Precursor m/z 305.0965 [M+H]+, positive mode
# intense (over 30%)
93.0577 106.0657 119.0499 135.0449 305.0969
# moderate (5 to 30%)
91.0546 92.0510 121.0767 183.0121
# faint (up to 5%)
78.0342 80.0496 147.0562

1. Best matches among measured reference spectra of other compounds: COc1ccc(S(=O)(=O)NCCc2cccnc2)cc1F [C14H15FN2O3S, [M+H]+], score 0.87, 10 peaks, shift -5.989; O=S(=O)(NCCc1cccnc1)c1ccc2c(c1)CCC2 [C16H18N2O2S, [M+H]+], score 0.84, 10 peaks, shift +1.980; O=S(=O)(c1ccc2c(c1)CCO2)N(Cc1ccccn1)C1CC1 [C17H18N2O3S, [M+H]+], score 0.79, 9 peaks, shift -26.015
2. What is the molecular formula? C15H16N2O3S
3. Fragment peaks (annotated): 183.0121 C8H7O3S+; 121.0767 C7H9N2+; 119.0499 C8H7O+; 106.0657 C7H8N+; 93.0577 C6H7N+; 92.0510 C6H6N+; 91.0546 C7H7+
4. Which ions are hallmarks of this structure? 91.0546 = benzyl/tropylium
5. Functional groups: sulfonamide; benzene ring; pyridine
6. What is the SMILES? O=S(=O)(NCCc1cccnc1)c1ccc2c(c1)CCO2
7. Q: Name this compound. N-[2-(pyridin-3-yl)ethyl]-2,3-dihydro-1-benzofuran-5-sulfonamide
8. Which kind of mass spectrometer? Bruker timsTOF Pro 2
9. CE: 40 eV
10. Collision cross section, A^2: 171.7
